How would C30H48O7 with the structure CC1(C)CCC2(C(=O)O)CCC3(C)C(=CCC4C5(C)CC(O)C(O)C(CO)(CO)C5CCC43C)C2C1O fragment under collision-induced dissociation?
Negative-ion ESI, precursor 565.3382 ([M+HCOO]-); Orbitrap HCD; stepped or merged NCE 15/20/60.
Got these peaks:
151.0394, 3 | 205.1226, 4 | 225.1637, 2 | 357.1320, 4 | 363.2664, 2 | 375.2683, 3 | 377.2830, 26 | 379.2985, 9 |
389.2830, 9 | 391.2982, 7 | 407.2936, 50 | 473.3257, 4 | 519.3304, 100
